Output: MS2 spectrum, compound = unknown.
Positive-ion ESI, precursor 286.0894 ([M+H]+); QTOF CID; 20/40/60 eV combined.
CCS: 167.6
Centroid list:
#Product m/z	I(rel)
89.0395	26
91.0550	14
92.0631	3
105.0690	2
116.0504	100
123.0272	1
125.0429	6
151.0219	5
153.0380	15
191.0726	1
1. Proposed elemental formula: C16H15NO2S
2. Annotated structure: c1(CS(=O)(=O)c2cc(C)ccc2C)ccc(C#N)cc1
